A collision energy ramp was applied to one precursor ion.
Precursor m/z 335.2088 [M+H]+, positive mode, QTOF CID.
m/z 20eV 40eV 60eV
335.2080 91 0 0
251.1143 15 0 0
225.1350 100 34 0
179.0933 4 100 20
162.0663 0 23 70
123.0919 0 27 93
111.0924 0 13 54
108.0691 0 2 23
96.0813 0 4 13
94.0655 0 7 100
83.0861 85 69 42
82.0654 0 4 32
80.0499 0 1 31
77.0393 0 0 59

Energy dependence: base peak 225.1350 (C10H17N4O2+) at low CE -> 94.0655 (C6H8N+) at high CE.
FORMULA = C17H26N4O3
SMILES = C=CC(C)(CC)C(=O)N1CCC(c2nc(C(=O)OCC)n[nH]2)CC1
